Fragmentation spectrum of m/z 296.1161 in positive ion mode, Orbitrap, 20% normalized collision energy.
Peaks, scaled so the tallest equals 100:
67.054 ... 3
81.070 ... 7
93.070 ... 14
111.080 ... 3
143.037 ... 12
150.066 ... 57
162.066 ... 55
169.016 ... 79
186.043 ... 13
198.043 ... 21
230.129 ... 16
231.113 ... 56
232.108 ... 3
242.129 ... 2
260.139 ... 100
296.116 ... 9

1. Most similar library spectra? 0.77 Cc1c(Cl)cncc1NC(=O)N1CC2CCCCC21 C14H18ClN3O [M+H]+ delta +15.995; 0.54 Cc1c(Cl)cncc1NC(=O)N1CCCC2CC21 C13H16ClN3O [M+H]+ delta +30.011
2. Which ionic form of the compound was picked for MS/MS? [M+H]+
3. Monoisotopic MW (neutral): 295.1088
4. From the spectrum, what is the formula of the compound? C14H18ClN3O2
5. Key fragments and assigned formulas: 260.139 C14H18N3O2+; 231.113 C13H15N2O2+; 230.129 C13H16N3O+; 198.043 C8H9ClN3O+; 169.016 C7H6ClN2O+; 162.066 C8H8N3O+; 150.066 C7H8N3O+; 93.070 C7H9+
6. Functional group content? urea; pyridine; aryl chloride
7. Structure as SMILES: Cc1c(Cl)cncc1NC(=O)N1CCC12CCOCC2
